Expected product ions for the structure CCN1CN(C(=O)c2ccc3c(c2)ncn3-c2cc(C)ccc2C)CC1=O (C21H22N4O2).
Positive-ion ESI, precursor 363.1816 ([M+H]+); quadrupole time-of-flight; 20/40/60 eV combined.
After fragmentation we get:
M/Z  RA  assignment
206.0847  0.07  C14H10N2+
220.1003  0.03  C15H12N2+
221.1081  0.12  C15H13N2+
222.1162  0.74  C15H14N2+
249.1034  0.61  C16H13N2O+
278.1301  1.00  C17H16N3O+
306.1244  0.03  C18H16N3O2+
363.1823  0.91  C21H23N4O2+
Ion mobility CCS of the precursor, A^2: 200.1
